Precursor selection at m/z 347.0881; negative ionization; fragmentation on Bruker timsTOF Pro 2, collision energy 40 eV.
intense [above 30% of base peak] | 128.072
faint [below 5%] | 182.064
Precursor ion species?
[M-H]-
So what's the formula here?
C17H17FN2O3S
Annotated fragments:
128.072 C6H10NO2-
Molecular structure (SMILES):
O=C(O)C1CCN(C(=O)Cc2csc(-c3ccc(F)cc3)n2)CC1
